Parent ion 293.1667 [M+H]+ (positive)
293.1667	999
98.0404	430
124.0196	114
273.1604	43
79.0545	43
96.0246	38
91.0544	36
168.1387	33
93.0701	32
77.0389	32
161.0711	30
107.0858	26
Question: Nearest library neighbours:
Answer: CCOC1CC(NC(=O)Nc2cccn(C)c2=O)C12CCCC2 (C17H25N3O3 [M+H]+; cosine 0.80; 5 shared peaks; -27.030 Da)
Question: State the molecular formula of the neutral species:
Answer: C16H21FN2O2
Question: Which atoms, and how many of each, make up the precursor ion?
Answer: C16H22FN2O2+
Question: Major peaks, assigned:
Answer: 273.1604 C16H21N2O2+, 124.0196 C6H3FNO+, 98.0404 C5H5FN+
Question: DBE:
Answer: 7
Question: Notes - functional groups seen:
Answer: amide, alcohol, pyridine, piperidine, aryl fluoride
Question: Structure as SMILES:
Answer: O=C(c1ccncc1F)N1CCC2(CCC(O)CC2)CC1
Question: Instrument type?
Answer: Bruker timsTOF Pro 2
Question: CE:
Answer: 20/40/60 eV combined
Question: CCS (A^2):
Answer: 178.3
